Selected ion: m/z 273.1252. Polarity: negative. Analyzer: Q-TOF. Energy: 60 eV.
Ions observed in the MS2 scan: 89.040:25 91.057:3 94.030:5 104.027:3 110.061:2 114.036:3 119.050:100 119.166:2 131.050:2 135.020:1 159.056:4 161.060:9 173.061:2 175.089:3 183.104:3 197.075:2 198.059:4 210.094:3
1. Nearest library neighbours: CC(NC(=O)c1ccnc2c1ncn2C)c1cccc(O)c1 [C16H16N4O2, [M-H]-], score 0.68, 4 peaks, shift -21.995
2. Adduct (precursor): [M-H]-
3. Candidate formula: C15H18N2O3
4. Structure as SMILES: CC1NC(=O)CCC1NC(=O)c1ccc2c(c1)COC2
5. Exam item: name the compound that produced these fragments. N-(2-methyl-6-oxopiperidin-3-yl)-1,3-dihydro-2-benzofuran-5-carboxamide
